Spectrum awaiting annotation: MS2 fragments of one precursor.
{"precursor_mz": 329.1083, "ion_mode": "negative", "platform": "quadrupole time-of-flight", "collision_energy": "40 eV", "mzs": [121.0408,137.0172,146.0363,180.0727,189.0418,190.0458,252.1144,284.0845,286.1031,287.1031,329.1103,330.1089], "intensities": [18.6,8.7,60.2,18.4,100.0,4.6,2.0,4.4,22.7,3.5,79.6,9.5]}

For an [M-H]- ion, the uncharged species has mass 329.1083 + 1.0073 = 330.1156 Da.
Formula: C16H18N4O2S, +1.6 ppm, RDBE 10 (one of 66 candidates at 10 ppm).
Product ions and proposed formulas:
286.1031 C15H16N3OS-, loss of isocyanic acid (CHNO)
180.0727 C9H12N2S-, loss of C7H5N2O2
146.0363 C7H4N3O-, loss of C9H13NOS
137.0172 C6H5N2S-, loss of C10H12N2O2
121.0408 C6H5N2O-, loss of C10H12N2OS
Suggested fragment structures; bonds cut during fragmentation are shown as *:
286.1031 *c1ccc(C(=O)Nc2nc3c(s2)CCCCCC3)nc1
180.0727 *Nc1nc2c(s1)CCCCCC2
121.0408 *c1ccc(C(N)=O)cn1
Everything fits N2-{4H,5H,6H,7H,8H,9H-cycloocta[d][1,3]thiazol-2-yl}pyridine-2,5-dicarboxamide, C16H18N4O2S, SMILES C1CCCc2sc(NC(=O)c3ccc(C(N)=O)cn3)nc2CC1.
